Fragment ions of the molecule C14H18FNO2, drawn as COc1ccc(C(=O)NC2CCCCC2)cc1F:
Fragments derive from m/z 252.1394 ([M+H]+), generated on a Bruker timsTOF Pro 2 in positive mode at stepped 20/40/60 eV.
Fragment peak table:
|m/z|rel. int.|Annotation|
|:---|:---|:---|
|75.023|3.7|C6H3+|
|77.039|15.9|C6H5+|
|79.054|3.1|C6H7+|
|83.085|6.5|C6H11+|
|92.026|2.3|C6H4O+|
|95.030|14.2|C6H4F+|
|97.045|3.1|C6H6F+|
|110.017|6.7|C6H3FO+|
|112.032|35.9|C6H5FO+|
|125.040|10.1|C7H6FO+|
|127.056|33.6|C7H8FO+|
|152.051|3.1|C8H7FNO+|
|153.035|57.5|C8H6FO2+|
|170.062|100.0|C8H9FNO2+|
|252.140|66.2|C14H19FNO2+|
Ion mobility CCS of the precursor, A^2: 160.3
